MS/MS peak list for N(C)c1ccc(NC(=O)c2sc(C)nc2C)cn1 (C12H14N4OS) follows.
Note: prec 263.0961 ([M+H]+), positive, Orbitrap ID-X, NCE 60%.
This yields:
Tall:
70.9947,112.0213 [C5H6NS+],135.0426 [C6H5N3O+],140.0164 [C6H6NOS+],150.0661 [C7H8N3O+]
Medium:
80.0366,81.0445,96.0680,107.0476 [C5H5N3+],108.0554 [C5H6N3+],109.0394,109.0632 [C5H7N3+],110.0472,123.0789 [C6H9N3+],124.0867 [C6H10N3+],148.0504 [C7H6N3O+]
